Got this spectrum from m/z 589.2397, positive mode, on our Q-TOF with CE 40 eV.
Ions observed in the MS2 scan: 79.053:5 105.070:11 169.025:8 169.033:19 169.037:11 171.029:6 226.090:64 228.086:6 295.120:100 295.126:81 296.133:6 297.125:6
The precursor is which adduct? [2M+H]+. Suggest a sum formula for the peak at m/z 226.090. C11H16NO2S+. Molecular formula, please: C13H18N4O2S. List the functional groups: sulfonamide; benzene ring. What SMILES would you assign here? Cc1ccc(S(=O)(=O)NC(C)Cn2cncn2)c(C)c1.
